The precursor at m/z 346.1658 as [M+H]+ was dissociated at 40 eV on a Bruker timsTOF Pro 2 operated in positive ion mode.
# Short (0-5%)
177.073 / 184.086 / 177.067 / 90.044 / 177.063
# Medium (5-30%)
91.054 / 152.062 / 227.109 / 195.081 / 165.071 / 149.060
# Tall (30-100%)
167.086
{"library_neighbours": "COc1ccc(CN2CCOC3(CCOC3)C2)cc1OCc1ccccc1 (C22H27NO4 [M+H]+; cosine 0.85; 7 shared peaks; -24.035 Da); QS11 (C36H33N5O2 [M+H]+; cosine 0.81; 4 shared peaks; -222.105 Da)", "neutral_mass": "345.1576", "formula": "C19H23NO5", "smiles": "COc1cc(CNC(=O)C(C)(O)CO)ccc1OCc1ccccc1"}
